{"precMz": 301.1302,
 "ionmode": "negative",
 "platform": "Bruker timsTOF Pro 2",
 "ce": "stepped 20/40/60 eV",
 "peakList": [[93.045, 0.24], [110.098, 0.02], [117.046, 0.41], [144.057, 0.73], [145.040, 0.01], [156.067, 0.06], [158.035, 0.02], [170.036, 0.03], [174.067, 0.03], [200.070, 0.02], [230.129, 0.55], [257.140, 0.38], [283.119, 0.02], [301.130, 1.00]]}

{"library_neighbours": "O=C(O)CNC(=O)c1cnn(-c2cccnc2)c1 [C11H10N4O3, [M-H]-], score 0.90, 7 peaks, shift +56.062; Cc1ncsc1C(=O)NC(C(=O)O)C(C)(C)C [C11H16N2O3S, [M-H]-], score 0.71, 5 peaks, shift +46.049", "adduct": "[M-H]-", "candidate_formulas": "C15H18N4O3 (-1.4 ppm), C14H26Cl2F2 (-1.6 ppm), C15H21ClF2N2 (+4.4 ppm); 32 CHNOPSFCl formulas within 10 ppm", "formula": "C15H18N4O3", "precursor_ion": "C15H17N4O3-", "fragments": "257.140 C14H17N4O-, 174.067 C9H8N3O-, 156.067 C7H10NO3-, 144.057 C8H6N3-", "smiles": "CCC(C)C(NC(=O)c1cnn(-c2cccnc2)c1)C(=O)O"}
